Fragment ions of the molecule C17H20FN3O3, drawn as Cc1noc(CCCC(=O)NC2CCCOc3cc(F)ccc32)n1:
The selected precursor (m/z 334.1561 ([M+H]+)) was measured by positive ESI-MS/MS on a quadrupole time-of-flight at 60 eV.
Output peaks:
77.039 (5), 83.030 (4), 91.054 (4), 95.029 (3), 97.045 (8), 109.045 (100), 115.055 (10), 117.070 (8), 125.040 (77), 127.055 (2), 137.077 (11), 146.053 (2), 149.040 (3), 150.048 (13), 165.072 (13)
CCS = 179.3
